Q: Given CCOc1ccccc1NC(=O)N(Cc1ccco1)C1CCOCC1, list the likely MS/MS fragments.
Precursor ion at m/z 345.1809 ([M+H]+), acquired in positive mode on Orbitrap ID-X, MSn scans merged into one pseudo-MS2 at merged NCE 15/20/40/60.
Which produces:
42.034; 2
53.038; 11
70.065; 12
81.033; 100
93.057; 5
94.065; 10
102.091; 4
114.091; 11
122.060; 6
150.091; 23
218.118; 32
345.181; 8
